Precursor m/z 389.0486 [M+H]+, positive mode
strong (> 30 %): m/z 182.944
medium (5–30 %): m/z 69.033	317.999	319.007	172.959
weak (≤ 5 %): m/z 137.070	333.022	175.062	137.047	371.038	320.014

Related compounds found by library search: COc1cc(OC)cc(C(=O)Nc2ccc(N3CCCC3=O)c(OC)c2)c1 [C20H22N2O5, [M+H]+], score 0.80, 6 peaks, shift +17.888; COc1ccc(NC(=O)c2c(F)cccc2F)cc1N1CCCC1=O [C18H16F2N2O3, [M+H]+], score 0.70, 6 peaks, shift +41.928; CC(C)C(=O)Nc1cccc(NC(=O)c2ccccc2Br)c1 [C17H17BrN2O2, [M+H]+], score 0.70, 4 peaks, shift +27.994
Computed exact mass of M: 388.0423
Formula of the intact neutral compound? C18H17BrN2O3
Fragment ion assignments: 317.999 C14H11BrN2O2+, 182.944 C7H4BrO+, 69.033 C4H5O+
What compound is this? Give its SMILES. COc1cc(NC(=O)c2cccc(Br)c2)ccc1N1CCCC1=O
Instrument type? Orbitrap ID-X
CE: 60% (normalized)
